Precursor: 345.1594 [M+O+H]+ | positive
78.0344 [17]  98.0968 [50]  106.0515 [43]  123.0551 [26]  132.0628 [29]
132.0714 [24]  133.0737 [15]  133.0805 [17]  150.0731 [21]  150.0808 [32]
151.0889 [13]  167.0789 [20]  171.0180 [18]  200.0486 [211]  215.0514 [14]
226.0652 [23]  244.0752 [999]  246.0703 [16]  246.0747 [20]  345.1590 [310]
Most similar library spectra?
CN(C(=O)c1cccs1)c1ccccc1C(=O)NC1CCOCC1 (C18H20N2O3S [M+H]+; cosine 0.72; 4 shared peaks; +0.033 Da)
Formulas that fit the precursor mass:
C14H24N4O3S (+0.9 ppm), C13H26ClFN2O4 (+2.1 ppm), C13H28O7S (+5.0 ppm), C11H26Cl2N6O (+8.2 ppm), C12H23F3N4OS (+8.4 ppm); 41 CHNOPSFCl formulas within 10 ppm
Predicted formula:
C14H24N4O3S
Write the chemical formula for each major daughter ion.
244.0752 C9H14N3O3S+, 200.0486 C7H10N3O2S+, 98.0968 C6H12N+
Connectivity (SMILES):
c1cc(NCC(O)CN2CCCCC2)ncc1S(=O)(=O)NC
MS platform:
Bruker timsTOF Pro 2
CE:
20/40/60 eV combined
CCS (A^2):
185.2
